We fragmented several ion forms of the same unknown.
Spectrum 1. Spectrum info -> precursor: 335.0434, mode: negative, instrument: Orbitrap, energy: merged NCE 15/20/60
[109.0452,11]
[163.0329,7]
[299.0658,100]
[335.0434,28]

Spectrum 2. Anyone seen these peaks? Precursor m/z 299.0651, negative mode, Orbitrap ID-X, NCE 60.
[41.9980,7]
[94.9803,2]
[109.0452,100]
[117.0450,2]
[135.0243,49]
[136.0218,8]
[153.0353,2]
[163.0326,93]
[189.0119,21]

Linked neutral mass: 300.0740 from 335.0434 as [M+Cl]-, 300.0724 from 299.0651 as [M-H]-
{"formula": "C16H13FN2OS", "fragments": "from the [M-H]- precursor, 189.0119 C9H5N2OS-; 163.0326 C8H7N2S-; 136.0218 C7H6NS-; 109.0452 C7H6F-; 41.9980 CNO-", "smiles": "c1cc(F)ccc1CC(=O)Nc1ccc2nc(C)sc2c1"}
